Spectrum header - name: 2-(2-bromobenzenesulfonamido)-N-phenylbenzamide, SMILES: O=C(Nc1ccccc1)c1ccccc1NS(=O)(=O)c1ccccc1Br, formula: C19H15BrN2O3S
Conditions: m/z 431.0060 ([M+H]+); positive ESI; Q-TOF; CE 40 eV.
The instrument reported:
{195.069 / 1.00 "C13H9NO+" | 194.061 / 0.68 "C13H8NO+" | 120.045 / 0.21 "C7H6NO+" | 119.037 / 0.08 "C7H5NO+" | 167.073 / 0.06 | 337.949 / 0.05 "C13H9BrNO3S+" | 273.986 / 0.04 | 166.067 / 0.03 "C12H8N+" | 92.025 / 0.02}
CCS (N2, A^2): 185.1
